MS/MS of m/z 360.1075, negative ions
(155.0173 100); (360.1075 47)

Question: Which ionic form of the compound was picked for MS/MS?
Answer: [M-H]-
Question: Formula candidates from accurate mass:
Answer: C19H20FNO3S (0.0 ppm), C10H21ClFN5O6 (-4.6 ppm), C17H19F4NOS (+6.7 ppm); 89 CHNOPSFCl formulas within 10 ppm
Question: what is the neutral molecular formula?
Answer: C19H20FNO3S
Question: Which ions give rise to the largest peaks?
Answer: 155.0173 C7H7O2S-
Question: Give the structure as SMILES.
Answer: Fc1cccc(C2CCC(NC(=O)c3ccccc3S(C)(=O)=O)C2)c1
Question: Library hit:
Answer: N-[3-(3-fluorophenyl)cyclopentyl]-2-methanesulfonylbenzamide
Question: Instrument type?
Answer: Bruker timsTOF Pro 2
Question: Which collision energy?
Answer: 20 eV
Question: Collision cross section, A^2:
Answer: 186.1
